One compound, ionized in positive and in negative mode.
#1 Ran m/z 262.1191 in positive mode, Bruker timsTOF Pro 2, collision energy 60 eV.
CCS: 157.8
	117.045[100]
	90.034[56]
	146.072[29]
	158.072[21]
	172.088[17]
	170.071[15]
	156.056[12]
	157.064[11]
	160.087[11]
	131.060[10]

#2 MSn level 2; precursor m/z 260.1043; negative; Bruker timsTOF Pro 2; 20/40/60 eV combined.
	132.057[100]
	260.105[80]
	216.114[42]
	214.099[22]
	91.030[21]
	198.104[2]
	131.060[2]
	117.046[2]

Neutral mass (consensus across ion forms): 261.1118 from 262.1191 as [M+H]+, 261.1116 from 260.1043 as [M-H]-
Determine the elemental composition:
C13H15N3O3
Major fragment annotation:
from the [M+H]+ precursor, 172.088 C10H10N3+, 158.072 C9H8N3+, 146.072 C8H8N3+, 117.045 C7H5N2+, 90.034 C6H4N+
Tentative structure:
Cc1nc(N2CCCC(O)(C(=O)O)C2)ccc1C#N
